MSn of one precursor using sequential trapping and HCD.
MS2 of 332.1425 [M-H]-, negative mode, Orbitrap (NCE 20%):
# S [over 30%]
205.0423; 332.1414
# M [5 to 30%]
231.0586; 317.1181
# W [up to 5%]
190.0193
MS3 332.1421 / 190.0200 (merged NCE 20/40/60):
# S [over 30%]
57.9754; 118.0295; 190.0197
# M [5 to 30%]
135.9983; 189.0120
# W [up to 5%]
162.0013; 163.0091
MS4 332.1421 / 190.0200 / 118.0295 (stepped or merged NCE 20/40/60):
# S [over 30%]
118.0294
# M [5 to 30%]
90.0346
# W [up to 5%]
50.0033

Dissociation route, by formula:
C17H22N3O2S-, minus C8H16NO gives C9H6N2OS-
{"formula": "C17H23N3O2S", "smiles": "COc1ccc(-c2cnc(SCCNC(=O)C(C)(C)C)[nH]2)cc1", "name": "N-(2-((5-(4-methoxyphenyl)-1H-imidazol-2-yl)thio)ethyl)pivalamide"}
